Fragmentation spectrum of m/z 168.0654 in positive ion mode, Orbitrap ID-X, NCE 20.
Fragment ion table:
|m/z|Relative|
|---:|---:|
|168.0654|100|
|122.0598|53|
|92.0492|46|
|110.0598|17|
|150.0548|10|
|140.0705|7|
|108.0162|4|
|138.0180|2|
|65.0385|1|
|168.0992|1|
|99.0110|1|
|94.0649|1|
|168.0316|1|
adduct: [M+H]+
fragments: 150.0548 C8H8NO2+; 140.0705 C7H10NO2+; 122.0598 C7H8NO+; 110.0598 C6H8NO+; 92.0492 C6H6N+
formula: C8H9NO3
smiles: O(C)c1cc(C)cnc1C(=O)O
